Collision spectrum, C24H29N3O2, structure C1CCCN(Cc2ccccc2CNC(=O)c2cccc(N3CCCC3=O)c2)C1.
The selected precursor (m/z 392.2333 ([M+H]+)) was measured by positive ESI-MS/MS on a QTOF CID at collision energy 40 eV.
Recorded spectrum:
{"mz": [105.0703,160.0763,188.0716,188.1441,307.1449,392.2346], "y": [0.067,0.094,1.000,0.065,0.031,0.055], "label": ["C8H9+","C10H10NO+","C11H10NO2+","C13H18N+","C19H19N2O2+","C24H30N3O2+"]}
